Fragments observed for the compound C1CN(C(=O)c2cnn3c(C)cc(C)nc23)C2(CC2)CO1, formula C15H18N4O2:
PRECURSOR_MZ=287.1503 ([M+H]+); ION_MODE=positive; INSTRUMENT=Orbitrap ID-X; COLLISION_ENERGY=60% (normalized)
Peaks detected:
- Tall (over 30%): 192.0768
- Medium (5 to 30%): 174.0663 [C9H8N3O+]	164.0819	78.0337 [C5H4N+]	146.0712 [C8H8N3+]
- Short (up to 5%): 119.0603	55.0542 [C4H7+]	160.0392
